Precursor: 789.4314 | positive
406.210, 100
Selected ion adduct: [2M+Na]+. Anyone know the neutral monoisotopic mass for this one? 383.2209. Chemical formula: C22H29N3O3. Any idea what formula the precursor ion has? C44H58N6NaO6+. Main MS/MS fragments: 406.210 C22H29N3NaO3+. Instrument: Bruker timsTOF Pro 2. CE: 20/40/60 eV combined. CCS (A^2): 285.2.
